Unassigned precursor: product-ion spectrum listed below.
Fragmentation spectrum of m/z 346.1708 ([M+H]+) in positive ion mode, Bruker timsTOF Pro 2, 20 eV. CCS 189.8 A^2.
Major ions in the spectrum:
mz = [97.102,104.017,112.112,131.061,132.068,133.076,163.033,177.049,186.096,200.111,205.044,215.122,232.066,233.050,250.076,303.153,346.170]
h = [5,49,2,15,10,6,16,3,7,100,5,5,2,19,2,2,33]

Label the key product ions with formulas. 233.050 C10H9N4OS+; 200.111 C10H18NOS+; 104.017 C3H6NOS+. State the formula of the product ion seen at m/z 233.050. C10H9N4OS+. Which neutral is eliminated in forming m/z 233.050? C7H15N. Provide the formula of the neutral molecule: C17H23N5OS. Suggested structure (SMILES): CC1CCC(NC(=O)CSCc2nnnn2-c2ccccc2)CC1. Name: N-(4-methylcyclohexyl)-2-{[(1-phenyl-1H-1,2,3,4-tetrazol-5-yl)methyl]sulfanyl}acetamide.
